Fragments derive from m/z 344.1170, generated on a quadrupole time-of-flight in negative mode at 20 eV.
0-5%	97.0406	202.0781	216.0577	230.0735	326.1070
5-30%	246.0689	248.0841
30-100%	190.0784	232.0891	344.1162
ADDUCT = [M-H]-
NEUTRAL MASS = 345.1237
FORMULA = C16H16FN5O3
PRECURSOR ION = C16H15FN5O3-
SMILES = Cc1ccc(F)c(-c2cc(NC(=O)COCc3nc(C)no3)[nH]n2)c1
